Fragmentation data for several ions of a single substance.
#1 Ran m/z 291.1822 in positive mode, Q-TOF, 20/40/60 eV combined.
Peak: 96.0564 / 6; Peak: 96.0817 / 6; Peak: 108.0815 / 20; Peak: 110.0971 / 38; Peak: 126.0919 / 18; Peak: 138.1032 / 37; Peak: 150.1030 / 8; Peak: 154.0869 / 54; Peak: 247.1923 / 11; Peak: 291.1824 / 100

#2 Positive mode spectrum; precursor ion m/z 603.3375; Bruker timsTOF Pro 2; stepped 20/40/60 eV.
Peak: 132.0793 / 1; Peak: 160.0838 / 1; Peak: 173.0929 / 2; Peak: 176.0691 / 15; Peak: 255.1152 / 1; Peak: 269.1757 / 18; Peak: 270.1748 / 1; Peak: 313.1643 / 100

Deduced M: 290.1749 from 291.1822 as [M+H]+; 290.1741 from 603.3375 as [2M+Na]+.
FORMULA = C15H22N4O2
FRAGMENTS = from the [2M+Na]+ precursor, 313.1643 C15H22N4NaO2+; 176.0691 C8H11NNaO2+
SMILES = O=C(O)C12CC1CCCN2Cc1nnc2n1CCCCC2
